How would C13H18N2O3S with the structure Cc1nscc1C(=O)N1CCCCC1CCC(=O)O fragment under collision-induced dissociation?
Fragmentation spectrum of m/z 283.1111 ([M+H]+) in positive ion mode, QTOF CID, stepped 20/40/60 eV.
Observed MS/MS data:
[126.001, 1.00] [140.108, 0.12] [84.975, 0.09] [283.111, 0.08] [98.006, 0.02] [265.101, 0.02]
Ion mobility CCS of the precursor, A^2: 160.5
